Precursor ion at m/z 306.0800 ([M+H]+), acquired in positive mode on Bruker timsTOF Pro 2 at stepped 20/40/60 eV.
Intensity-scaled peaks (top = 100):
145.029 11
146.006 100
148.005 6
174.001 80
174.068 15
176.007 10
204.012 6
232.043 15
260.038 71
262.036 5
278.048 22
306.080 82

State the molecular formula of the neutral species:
C15H15NO4S
What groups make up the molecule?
ester, benzene ring, thiazole
Suggested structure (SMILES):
CCOC(=O)c1nc(-c2ccc3c(c2)OCCCO3)cs1
